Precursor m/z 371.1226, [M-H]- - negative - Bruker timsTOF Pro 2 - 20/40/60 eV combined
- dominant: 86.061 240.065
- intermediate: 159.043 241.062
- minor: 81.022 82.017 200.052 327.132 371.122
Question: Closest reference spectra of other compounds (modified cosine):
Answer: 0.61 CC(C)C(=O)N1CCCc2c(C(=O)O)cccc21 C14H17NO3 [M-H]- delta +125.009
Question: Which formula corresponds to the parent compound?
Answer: C17H19F3N2O4
Question: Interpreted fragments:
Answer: 327.132 C16H18F3N2O2-; 240.065 C12H9F3NO-; 200.052 C12H7FNO-; 159.043 C8H6F3-; 86.061 C4H8NO-
Question: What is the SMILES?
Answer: FC(F)(F)c1ccccc1CN1CC(NC(=O)C(C)(C)C(=O)O)CC1=O
